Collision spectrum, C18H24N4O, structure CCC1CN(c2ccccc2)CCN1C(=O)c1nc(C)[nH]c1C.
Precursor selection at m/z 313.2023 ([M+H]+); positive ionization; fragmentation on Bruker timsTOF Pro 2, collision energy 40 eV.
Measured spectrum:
above 30% of base peak | 123.0557 [C6H7N2O+]
5-30% | 122.0716 [C6H8N3+]; 148.1124 [C10H14N+]; 191.1546 [C12H19N2+]
below 5% | 82.0293 [C4H4NO+]; 95.0608 [C5H7N2+]; 120.0812 [C8H10N+]; 166.0979 [C8H12N3O+]
CCS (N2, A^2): 174.3
